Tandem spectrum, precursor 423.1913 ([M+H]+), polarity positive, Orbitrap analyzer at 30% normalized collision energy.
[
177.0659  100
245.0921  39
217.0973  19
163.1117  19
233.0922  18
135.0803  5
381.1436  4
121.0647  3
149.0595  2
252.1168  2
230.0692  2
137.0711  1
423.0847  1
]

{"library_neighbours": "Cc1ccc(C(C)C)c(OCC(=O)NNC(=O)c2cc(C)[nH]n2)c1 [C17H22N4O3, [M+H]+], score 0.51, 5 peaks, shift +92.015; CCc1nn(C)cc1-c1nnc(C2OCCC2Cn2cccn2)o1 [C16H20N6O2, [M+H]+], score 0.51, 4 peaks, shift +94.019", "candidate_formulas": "C24H26N2O5 (-0.4 ppm), C17H32ClN4O4P (-2.2 ppm), C13H28F2N4O9 (+3.8 ppm); 75 CHNOPSFCl formulas within 5 ppm", "formula": "C24H26N2O5", "fragments": "381.1436 C21H21N2O5+, 245.0921 C13H13N2O3+, 233.0922 C12H13N2O3+, 217.0973 C12H13N2O2+, 177.0659 C9H9N2O2+, 163.1117 C11H15O+, 135.0803 C9H11O+", "smiles": "c1cc(C(C)C)c(OCC(=O)Nc2cc(NC(=O)c3ccco3)ccc2OC)cc1C", "name": "N-(3-{[(2-isopropyl-5-methylphenoxy)acetyl]amino}-4-methoxyphenyl)-2-furamide"}
